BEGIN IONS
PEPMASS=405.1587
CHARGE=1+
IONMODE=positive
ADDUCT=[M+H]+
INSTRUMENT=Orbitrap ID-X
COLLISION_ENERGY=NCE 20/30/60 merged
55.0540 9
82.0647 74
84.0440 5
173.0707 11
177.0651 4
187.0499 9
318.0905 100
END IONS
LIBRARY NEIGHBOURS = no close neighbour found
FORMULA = C19H24N4O4S
PRECURSOR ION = C19H25N4O4S+
NEUTRAL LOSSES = C4H9NO (morpholine) to 318.0905
RDBE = 10
SMILES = O=c1ccc(-c2ccccc2)nn1C1CCN(S(=O)(=O)N2CCOCC2)CC1
